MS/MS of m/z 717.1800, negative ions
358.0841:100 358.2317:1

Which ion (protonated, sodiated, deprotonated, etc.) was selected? [2M-H]-
Give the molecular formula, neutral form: C19H18ClNO4
Precursor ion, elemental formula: C38H35Cl2N2O8-
Note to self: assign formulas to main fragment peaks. 358.0841 C19H17ClNO4-
Instrument: Bruker timsTOF Pro 2
CE: 20 eV
Collision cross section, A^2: 256.9
